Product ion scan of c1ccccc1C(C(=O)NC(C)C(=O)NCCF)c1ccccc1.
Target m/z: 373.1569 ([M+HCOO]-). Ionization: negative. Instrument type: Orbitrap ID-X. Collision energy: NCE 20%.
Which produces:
strong (above 30% of base peak): 159.058,167.087 | medium (5-30%): 44.998,139.052,327.152 | weak (below 5%): 307.146
